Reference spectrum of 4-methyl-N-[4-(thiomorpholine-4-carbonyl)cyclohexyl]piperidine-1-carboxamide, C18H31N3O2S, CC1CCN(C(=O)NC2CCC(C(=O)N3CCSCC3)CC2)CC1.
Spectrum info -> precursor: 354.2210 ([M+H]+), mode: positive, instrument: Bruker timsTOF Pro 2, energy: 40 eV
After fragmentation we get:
# over 30%
81.070 [C6H9+], 100.113 [C6H14N+], 104.054 [C4H10NS+], 126.092 [C7H12NO+], 152.071 [C8H10NO2+], 212.112 [C11H18NOS+], 255.117 [C12H19N2O2S+]
# 5 to 30%
109.065 [C7H9O+]
CCS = 191.8
